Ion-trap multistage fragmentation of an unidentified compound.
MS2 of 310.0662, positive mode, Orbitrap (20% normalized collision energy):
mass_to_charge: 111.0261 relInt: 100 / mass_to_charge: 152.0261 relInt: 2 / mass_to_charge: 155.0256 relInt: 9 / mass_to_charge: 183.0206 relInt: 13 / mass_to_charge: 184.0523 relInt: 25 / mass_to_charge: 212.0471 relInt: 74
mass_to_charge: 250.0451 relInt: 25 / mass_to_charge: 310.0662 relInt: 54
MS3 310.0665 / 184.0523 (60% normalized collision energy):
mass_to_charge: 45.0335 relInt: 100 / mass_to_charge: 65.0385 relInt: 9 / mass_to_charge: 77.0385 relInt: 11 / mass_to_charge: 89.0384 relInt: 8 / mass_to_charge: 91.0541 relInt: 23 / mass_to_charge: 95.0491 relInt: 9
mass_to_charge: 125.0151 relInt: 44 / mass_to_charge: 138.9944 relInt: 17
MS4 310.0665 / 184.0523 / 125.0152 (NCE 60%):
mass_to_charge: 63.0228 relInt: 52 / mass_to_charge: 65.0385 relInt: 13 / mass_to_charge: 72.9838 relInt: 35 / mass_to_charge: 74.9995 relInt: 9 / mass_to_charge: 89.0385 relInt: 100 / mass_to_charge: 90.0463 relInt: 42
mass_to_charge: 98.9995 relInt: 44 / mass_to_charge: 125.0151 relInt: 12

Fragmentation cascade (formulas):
C15H17ClNO2S+, minus C6H6OS gives C9H11ClNO+, minus C2H5NO gives C7H6Cl+
Question: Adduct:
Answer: [M+H]+
Question: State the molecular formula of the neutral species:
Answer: C15H16ClNO2S
Question: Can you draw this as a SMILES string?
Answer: COC(=O)C(NCCc1cccs1)c1ccccc1Cl
